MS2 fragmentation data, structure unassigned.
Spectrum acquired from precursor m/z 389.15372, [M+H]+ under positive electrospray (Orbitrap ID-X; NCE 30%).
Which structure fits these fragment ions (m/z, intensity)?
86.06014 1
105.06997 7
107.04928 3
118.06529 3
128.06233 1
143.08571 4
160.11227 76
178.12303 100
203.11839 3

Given [M+H]+, one obtains M = 389.15372 - 1.0073 = 388.1464 Da.
62 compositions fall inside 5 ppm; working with C20H24N2O4S (+2.0 ppm; RDBE 10).
Observed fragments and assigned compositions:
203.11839 C12H15N2O+, loss of C8H10O3S
178.12303 C11H16NO+, loss of C9H9NO3S
160.11227 C11H14N+, loss of C9H11NO4S
143.08571 C11H11+, loss of C9H14N2O4S
105.06997 C8H9+, loss of C12H16N2O4S
It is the C20H24N2O4S compound drawn as CC1CN(C(=O)NCc2ccc(S(C)(=O)=O)cc2)CC(c2ccccc2)O1.
